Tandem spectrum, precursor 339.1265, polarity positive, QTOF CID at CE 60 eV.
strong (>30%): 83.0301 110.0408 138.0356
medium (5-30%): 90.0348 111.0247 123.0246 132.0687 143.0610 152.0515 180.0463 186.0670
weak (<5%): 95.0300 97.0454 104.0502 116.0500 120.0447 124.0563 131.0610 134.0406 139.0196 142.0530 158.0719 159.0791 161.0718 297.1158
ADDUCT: [M+H]+
NEUTRAL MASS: 338.1179
PRECURSOR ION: C18H16FN4O2+
FRAGMENTS: 180.0463 C9H7FNO2+, 138.0356 C7H5FNO+, 110.0408 C6H5FN+
FORMULA: C18H15FN4O2
RDBE: 13
GROUPS: amide, benzene ring, imidazole, aryl fluoride
SMILES: CC(=O)Nc1ccc(F)c(C(=O)Nc2cccc(-c3ncc[nH]3)c2)c1
